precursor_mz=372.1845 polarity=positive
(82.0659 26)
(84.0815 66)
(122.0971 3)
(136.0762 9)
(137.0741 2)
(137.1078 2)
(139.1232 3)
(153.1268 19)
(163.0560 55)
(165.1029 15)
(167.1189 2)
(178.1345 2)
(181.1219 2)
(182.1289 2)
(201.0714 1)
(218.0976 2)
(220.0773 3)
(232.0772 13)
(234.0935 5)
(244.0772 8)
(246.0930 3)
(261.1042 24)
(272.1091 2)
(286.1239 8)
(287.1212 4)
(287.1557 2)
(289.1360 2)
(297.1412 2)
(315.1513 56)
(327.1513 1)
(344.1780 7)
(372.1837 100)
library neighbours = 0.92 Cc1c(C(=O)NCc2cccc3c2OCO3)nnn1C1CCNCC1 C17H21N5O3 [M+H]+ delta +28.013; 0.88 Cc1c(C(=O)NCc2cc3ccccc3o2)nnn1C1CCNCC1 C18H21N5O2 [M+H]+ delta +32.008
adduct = [M+H]+
candidate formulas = C17H27FN3O3P (-0.5 ppm), C19H25N5OS (-2.0 ppm), C19H22FN5O2 (+4.0 ppm), C14H29NO10 (-5.2 ppm), C16H28F3NO3S (+8.1 ppm); 55 CHNOPSFCl formulas within 10 ppm
formula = C19H22FN5O2
diagnostic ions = 84.0815 = tetrahydropyridinium (piperidine type)
smiles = Cc1c(CNC(=O)c2nnn(C3CCNCC3)c2C)oc2ccc(F)cc12
instrument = Bruker timsTOF Pro 2
collision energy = 20 eV
ccs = 206.6
